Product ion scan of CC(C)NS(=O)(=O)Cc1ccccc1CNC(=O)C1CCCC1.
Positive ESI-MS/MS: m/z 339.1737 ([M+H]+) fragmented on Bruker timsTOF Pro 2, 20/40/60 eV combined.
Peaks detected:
| ProductMz | RA |
| :-: | :-: |
| 69.071 | 3 |
| 91.056 | 7 |
| 93.071 | 11 |
| 97.066 | 3 |
| 118.066 | 9 |
| 120.082 | 100 |
| 184.043 | 6 |
| 216.139 | 64 |
| 243.117 | 10 |
| 275.213 | 3 |
| 339.175 | 10 |
CCS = 181.3
